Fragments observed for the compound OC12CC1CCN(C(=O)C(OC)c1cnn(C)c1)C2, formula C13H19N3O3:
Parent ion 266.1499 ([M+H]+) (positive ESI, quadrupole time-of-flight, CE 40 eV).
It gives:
68.0505 | 8 C4H6N+ / 70.0657 | 10 C4H8N+ / 83.0605 | 21 C4H7N2+ / 94.0665 | 33 C6H8N+ / 95.0608 | 76 C5H7N2+ / 96.0451 | 9 C5H6NO+ / 105.0716 | 8 / 109.0771 | 7 C6H9N2+ / 110.0725 | 13 C5H8N3+ / 111.0555 | 100 C5H7N2O+ / 112.0753 | 8 C6H10NO+ / 121.0390 | 12 C6H5N2O+ / 125.0719 | 57 C6H9N2O+ / 135.0929 | 7 / 164.1164 | 14
Ion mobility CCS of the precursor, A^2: 163.3
